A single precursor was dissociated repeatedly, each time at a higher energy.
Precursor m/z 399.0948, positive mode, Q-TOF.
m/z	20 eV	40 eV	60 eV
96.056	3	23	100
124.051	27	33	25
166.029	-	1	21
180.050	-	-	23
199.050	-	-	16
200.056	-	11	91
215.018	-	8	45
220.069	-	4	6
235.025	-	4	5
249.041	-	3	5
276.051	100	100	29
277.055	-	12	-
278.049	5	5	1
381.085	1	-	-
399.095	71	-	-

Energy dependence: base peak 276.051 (C11H10ClF3N3+) at low CE -> 96.056 (C4H6N3+) at high CE.
1. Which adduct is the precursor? [M+H]+
2. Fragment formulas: 276.051 C11H10ClF3N3+, 200.056 C9H6N5O+, 124.051 C5H6N3O+, 96.056 C4H6N3+
3. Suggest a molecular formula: C16H14ClF3N6O
4. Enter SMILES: Cc1cc(NC(=O)CCc2nnc[nH]2)n(-c2cc(C(F)(F)F)ccc2Cl)n1
5. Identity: N-{1-[2-chloro-5-(trifluoromethyl)phenyl]-3-methyl-1H-pyrazol-5-yl}-3-(4H-1,2,4-triazol-3-yl)propanamide
